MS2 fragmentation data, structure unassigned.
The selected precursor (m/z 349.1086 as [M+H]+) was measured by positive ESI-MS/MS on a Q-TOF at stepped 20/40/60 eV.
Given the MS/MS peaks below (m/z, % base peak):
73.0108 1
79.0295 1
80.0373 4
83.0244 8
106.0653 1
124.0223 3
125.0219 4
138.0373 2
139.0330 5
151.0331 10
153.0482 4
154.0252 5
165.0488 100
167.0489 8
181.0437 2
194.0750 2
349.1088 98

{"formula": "C14H16N6O3S", "smiles": "C(=O)(c1c([N+](=O)[O-])cnn1C)N(C)Cc1c(C)nc2sc(C)cn12"}
